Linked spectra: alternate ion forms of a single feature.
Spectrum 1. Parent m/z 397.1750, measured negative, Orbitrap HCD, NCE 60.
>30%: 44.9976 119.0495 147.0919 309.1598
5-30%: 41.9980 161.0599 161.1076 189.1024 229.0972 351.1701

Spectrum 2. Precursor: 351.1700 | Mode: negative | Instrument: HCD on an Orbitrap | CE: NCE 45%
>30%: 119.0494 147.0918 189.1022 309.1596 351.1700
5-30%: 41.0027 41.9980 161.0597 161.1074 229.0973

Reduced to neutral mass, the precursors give 352.1768 from 397.1750 as [M+HCOO]-; 352.1773 from 351.1700 as [M-H]-.
1. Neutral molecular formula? C21H24N2O3
2. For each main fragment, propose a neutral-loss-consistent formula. from the [M-H]- precursor, 309.1596 C19H21N2O2-; 189.1022 C11H13N2O-; 161.1074 C10H13N2-; 147.0918 C9H11N2-; 119.0494 C8H7O-
3. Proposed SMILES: COc1ccc(CCC(=O)Nc2ccc3c(c2)N(C(C)=O)CCC3)cc1
